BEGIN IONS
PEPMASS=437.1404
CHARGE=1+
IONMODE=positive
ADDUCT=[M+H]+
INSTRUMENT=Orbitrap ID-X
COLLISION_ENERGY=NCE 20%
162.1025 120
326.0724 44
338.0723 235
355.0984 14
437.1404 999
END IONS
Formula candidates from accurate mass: C20H25ClN4O3S (-1.1 ppm), C12H27Cl2FN8O2S (-1.7 ppm), C23H23F3O3S (+2.6 ppm); 128 CHNOPSFCl formulas within 5 ppm. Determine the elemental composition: C20H25ClN4O3S. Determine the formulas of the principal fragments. 338.0723 C15H17ClN3O2S+, 326.0724 C14H17ClN3O2S+, 162.1025 C9H12N3+. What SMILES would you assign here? O=S(=O)(c1ccc(Cl)cc1)N1CCc2nc(CNC(=O)C3CCC3)n(CC)c2C1.
